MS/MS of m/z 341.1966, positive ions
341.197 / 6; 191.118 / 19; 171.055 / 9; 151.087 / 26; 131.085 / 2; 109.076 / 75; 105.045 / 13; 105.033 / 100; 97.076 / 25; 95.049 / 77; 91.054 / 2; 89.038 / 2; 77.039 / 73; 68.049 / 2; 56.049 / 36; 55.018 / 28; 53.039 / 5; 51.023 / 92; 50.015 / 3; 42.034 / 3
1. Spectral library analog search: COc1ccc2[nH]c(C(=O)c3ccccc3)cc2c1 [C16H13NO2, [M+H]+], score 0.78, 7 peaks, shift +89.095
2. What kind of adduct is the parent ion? [M+H]+
3. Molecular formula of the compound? C19H24N4O2
4. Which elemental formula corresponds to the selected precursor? C19H25N4O2+
5. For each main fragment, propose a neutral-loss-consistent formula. 105.033 C7H5O+; 95.049 C6H7O+; 51.023 C4H3+
6. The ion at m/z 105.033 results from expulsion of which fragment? C12H20N4O
7. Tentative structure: Cc1c(CCC(=O)N2CCN(C(=O)c3ccccc3)CC2)cnn1C
8. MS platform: Orbitrap ID-X, MSn scans merged into one pseudo-MS2
9. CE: NCE 20/30/40/60 merged
